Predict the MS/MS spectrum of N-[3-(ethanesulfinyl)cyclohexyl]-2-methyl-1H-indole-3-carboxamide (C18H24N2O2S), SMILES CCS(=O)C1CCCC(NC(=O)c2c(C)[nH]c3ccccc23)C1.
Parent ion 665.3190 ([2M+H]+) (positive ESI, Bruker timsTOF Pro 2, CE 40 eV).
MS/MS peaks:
176.1110 100 C8H18NOS+
333.1631 58 C18H25N2O2S+
202.0902 55 C9H16NO2S+
158.0613 36 C10H8NO+
255.1501 32 C16H19N2O+
132.0814 20 C9H10N+
